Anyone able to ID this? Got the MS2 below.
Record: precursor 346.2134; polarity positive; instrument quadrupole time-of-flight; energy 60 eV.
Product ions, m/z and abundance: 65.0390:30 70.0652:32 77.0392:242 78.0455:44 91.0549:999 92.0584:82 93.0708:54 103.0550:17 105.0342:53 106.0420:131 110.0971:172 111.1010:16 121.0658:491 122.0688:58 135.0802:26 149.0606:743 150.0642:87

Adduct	[M+H]+
Fragments	149.0606 C9H9O2+; 121.0658 C8H9O+; 91.0549 C7H7+
Formula	C19H27N3O3
Rdbe	8
Smiles	COc1cc(C(=O)N2CCC(N3CCCC3C(N)=O)CC2)ccc1C
